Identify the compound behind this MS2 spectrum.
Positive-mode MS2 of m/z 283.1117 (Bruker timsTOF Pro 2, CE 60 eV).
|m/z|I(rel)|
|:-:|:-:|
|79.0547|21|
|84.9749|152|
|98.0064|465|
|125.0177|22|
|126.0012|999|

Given [M+H]+, one obtains M = 283.1117 - 1.0073 = 282.1044 Da.
30 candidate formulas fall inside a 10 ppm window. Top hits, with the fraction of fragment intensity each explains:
C13H18N2O3S +2.2 ppm, 100%
C7H19N6O2PS +5.8 ppm, 100%
C10H16F2N2O5 +6.0 ppm, 91%
Fragment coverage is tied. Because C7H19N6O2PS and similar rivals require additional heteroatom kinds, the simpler C13H18N2O3S is chosen (+2.2 ppm; RDBE 6).
Diagnostic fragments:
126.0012 C5H4NOS+, loss of C8H15NO2
98.0064 C4H4NS+, loss of C9H15NO3
Fragment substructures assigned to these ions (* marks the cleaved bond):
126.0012 *C(=O)c1csc(C)n1
98.0064 *c1csc(C)n1
The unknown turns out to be 3-[1-(2-methyl-1,3-thiazole-4-carbonyl)piperidin-2-yl]propanoic acid; its formula is C13H18N2O3S and its SMILES is Cc1nc(C(=O)N2CCCCC2CCC(=O)O)cs1.
